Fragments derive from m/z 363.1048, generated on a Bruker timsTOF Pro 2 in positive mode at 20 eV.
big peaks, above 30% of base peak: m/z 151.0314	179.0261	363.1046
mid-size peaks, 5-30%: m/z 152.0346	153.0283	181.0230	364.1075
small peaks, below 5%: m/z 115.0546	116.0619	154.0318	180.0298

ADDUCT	[M+H]+
NEUTRAL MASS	362.0968
CANDIDATE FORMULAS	C10H10F4N10O (0.0 ppm), C17H19ClN4OS (+2.0 ppm), C23H16F2S (+9.5 ppm); 124 CHNOPSFCl formulas within 10 ppm
FORMULA	C17H19ClN4OS
SMILES	Cc1nsc(N2CCN(C(=O)C3(c4ccc(Cl)cc4)CC3)CC2)n1
NAME	1-[1-(4-chlorophenyl)cyclopropanecarbonyl]-4-(3-methyl-1,2,4-thiadiazol-5-yl)piperazine
